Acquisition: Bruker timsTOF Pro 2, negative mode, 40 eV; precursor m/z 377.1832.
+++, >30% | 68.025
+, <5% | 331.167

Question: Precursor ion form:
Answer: [M+HCOO]-
Question: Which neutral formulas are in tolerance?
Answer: C9H26ClFN8O2 (-0.4 ppm), C17H24N4O3 (+0.5 ppm), C12H25ClN8O (+3.0 ppm), C11H25N8O2P (+3.6 ppm), C14H28N4O3S (-9.7 ppm); 26 CHNOPSFCl formulas within 10 ppm
Question: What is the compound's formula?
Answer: C17H24N4O3
Question: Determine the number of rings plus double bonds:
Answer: 8
Question: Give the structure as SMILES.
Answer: COc1ccc(CCC(=O)NC(C)C(C)n2cncn2)cc1OC
